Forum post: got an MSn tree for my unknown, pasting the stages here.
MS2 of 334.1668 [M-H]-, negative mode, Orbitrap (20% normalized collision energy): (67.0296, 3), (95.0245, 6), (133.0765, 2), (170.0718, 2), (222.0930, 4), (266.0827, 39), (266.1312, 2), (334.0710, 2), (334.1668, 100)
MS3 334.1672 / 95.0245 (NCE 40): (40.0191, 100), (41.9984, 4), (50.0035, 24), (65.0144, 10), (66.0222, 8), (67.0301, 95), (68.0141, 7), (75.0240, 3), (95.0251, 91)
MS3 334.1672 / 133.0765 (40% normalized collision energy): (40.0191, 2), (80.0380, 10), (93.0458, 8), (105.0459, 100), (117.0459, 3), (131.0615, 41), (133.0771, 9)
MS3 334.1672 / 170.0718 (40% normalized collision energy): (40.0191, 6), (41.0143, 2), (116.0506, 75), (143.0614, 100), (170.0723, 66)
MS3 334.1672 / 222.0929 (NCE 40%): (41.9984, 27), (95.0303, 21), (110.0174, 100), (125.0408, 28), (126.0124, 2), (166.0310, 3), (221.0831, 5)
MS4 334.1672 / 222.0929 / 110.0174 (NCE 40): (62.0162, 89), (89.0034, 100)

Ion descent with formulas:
C19H20N5O-, minus C15H17N3 gives C4H3N2O-
C19H20N5O-, minus C11H11N3O gives C8H9N2-
C19H20N5O-, minus C9H12N2O gives C10H8N3-
FORMULA: C19H21N5O
SMILES: c1ccccc1-c1cnc(N2CCC(C(O)c3ncc[nH]3)CC2)cn1
